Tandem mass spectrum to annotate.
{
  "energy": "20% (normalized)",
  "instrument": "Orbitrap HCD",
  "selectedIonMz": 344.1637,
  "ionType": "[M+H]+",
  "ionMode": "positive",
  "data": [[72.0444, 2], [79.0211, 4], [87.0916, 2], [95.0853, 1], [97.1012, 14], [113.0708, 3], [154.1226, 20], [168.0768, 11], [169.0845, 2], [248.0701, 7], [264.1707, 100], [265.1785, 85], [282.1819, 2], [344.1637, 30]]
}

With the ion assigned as [M+H]+, the free molecule has mass 344.1637 - 1.0073 = 343.1564.
Candidate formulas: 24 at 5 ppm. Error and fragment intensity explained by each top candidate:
C15H25N3O4S -0.4 ppm, 100%
C13H19F2N7O2 -1.2 ppm, 25%
C14H23FN5O2P -2.7 ppm, 95%
C10H20F3N7O3 -4.5 ppm, 57%
A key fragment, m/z 79.0211, matches C2H7OS+ derived from C15H25N3O4S and has no counterpart in C14H23FN5O2P.
Top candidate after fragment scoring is C15H25N3O4S at -0.4 ppm with RDBE 5.
Fragments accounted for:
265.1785 C14H23N3O2+, loss of CH3O2S
264.1707 C14H22N3O2+, loss of CH4O2S
248.0701 C8H14N3O4S+, loss of C7H12
168.0768 C7H10N3O2+, loss of C8H16O2S
154.1226 C9H16NO+, loss of C6H10N2O3S
97.1012 C7H13+, loss of C8H13N3O4S
79.0211 C2H7OS+, loss of C13H19N3O3
Our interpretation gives N-(cyclohexylmethyl)-5-(2-methanesulfonylpropan-2-yl)-N-methyl-1,3,4-oxadiazole-2-carboxamide (C15H25N3O4S): CN(CC1CCCCC1)C(=O)c1nnc(C(C)(C)S(C)(=O)=O)o1
